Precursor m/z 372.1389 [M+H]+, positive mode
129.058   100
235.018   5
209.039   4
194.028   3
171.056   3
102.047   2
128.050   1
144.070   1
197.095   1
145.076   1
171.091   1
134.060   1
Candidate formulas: C17H26NO4PS (-1.1 ppm), C19H21N3O3S (+3.4 ppm), C13H21ClF3N5O2 (-5.3 ppm), C8H18F5N7O4 (-6.5 ppm), C11H20ClF2N7O3 (+8.6 ppm); 93 CHNOPSFCl formulas within 10 ppm. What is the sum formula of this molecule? C19H21N3O3S. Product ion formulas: 194.028 C9H8NO2S+, 129.058 C9H7N+. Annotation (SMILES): C1CCC(c2noc(NS(=O)(=O)c3cccc4cnccc34)c2C)CC1. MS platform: Bruker timsTOF Pro 2. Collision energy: 40 eV.
